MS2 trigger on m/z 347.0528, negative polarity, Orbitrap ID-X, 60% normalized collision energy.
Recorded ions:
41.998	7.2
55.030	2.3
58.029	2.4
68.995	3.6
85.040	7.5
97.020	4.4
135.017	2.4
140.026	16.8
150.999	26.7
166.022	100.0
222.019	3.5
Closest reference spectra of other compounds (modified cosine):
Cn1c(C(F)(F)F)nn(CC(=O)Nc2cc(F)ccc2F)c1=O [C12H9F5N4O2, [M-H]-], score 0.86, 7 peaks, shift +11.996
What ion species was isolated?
[M-H]-
Formula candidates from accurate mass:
C13H12ClF3N4O2 (0.0 ppm), C17H9FN6S (+2.1 ppm), C9H13F4N4O4P (-2.8 ppm), C12H16ClF3O6 (+3.8 ppm), C17H17O4PS (+4.5 ppm); 63 CHNOPSFCl formulas within 5 ppm
Provide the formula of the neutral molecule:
C13H12ClF3N4O2
To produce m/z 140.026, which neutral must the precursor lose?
C8H8ClF2NO
Predicted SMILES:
Cc1ccc(NC(=O)Cn2nc(C(F)(F)F)n(C)c2=O)cc1Cl
